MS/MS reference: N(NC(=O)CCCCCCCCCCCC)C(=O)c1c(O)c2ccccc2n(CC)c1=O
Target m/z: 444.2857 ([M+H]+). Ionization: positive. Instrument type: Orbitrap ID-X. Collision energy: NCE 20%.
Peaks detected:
229.2279 22
234.0763 3
248.1035 100
444.2878 2
